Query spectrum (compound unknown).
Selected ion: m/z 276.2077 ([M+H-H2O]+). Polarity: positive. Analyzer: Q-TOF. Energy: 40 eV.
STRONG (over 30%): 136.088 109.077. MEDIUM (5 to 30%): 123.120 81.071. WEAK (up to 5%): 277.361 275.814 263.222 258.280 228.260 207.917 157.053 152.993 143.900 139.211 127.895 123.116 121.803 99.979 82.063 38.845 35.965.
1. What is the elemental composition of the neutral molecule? C16H27N3O2
2. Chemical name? N-(2-cyclohexyl-1-hydroxypropan-2-yl)-2-(3,5-dimethyl-1H-pyrazol-1-yl)acetamide
3. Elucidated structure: Cc1cc(C)n(CC(=O)NC(C)(CO)C2CCCCC2)n1
